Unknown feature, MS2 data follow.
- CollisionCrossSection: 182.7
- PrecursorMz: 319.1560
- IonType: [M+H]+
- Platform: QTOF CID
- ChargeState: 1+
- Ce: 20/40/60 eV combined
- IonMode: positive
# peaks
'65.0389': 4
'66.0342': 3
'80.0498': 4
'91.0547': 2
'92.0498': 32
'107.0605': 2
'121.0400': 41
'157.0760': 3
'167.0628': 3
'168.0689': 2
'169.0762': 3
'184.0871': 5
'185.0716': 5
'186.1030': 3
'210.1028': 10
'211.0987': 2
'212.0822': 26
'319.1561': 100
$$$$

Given [M+H]+, one obtains M = 319.1560 - 1.0073 = 318.1487 Da.
My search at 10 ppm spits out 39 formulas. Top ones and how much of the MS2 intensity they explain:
C16H19FN4O2 -1.5 ppm, 100%
C19H18N4O +2.1 ppm, 98%
C9H16F2N10O +3.3 ppm, 100%
C16H22N4OS -8.5 ppm, 98%
Tied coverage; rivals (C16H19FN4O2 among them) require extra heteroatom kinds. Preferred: C19H18N4O, +2.1 ppm, RDBE 13.
Product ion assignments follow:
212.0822 C12H10N3O+, loss of C7H9N
210.1028 C13H12N3+, loss of C6H7NO
186.1030 C11H12N3+, loss of C8H7NO
184.0871 C11H10N3+, loss of C8H9NO
169.0762 C11H9N2+, loss of C8H10N2O
121.0400 C6H5N2O+, loss of C13H14N2
92.0498 C6H6N+, loss of C13H13N3O
80.0498 C5H6N+, loss of C14H13N3O
Fragment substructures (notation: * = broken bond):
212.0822 *C(=O)c1ccc(NCc2ccccn2)nc1
186.1030 *c1ccc(NCc2ccccn2)nc1
184.0871 *c1ccc(NCc2ccccn2)nc1
92.0498 *Cc1ccccn1
The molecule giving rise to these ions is c1(C(=O)Nc2ccc(C)cc2)ccc(NCc2ccccn2)nc1 (C19H18N4O).
